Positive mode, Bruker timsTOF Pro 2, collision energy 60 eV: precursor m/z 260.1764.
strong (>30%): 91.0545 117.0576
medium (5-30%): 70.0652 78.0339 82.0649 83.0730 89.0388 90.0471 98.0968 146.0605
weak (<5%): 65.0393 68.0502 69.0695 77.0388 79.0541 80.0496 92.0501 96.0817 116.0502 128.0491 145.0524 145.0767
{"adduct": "[M+H]+", "neutral_mass": "259.1685", "precursor_ion": "C15H22N3O+", "fragments": "146.0605 C9H8NO+; 117.0576 C8H7N+; 98.0968 C6H12N+; 90.0471 C7H6+; 70.0652 C4H8N+", "formula": "C15H21N3O", "rdbe": "7", "groups": "amide; secondary amine; pyridine; piperidine", "smiles": "CC1NCCCC1NC(=O)c1cccnc1C1CC1"}
